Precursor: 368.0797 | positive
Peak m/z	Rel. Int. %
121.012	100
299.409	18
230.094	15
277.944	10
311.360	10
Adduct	[M+Na]+
Candidate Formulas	C11H18ClF2N3O5 (+0.5 ppm), C16H21Cl2NO3 (+1.8 ppm), C10H21FN3O5PS (-5.4 ppm), C10H13F2N9OS (-7.8 ppm), C13H20ClF3NO2P (+9.4 ppm); 87 CHNOPSFCl formulas within 10 ppm
Formula	C16H21Cl2NO3
Precursor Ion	C16H21Cl2NNaO3+
Fragments	121.012 C4H4NNaO2+
Rdbe	6
Smiles	CCCC1(CO)CCN(C(C(=O)O)c2ccc(Cl)c(Cl)c2)C1
Name	2-(3,4-dichlorophenyl)-2-[3-(hydroxymethyl)-3-propylpyrrolidin-1-yl]acetic acid
Instrument	Bruker timsTOF Pro 2
Collision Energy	60 eV
Ccs	195.1
